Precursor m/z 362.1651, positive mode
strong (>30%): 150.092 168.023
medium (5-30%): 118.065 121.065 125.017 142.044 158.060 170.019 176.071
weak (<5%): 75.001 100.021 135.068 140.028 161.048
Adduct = [M+H]+
Neutral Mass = 361.1572
Formula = C17H23N5O2S
Groups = methoxy, tertiary amine, urea, benzene ring
Smiles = COc1ccc(C(CNC(=O)Nc2nnc(C3CC3)s2)N(C)C)cc1
Instrument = Bruker timsTOF Pro 2
Collision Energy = 40 eV
Ccs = 191.6
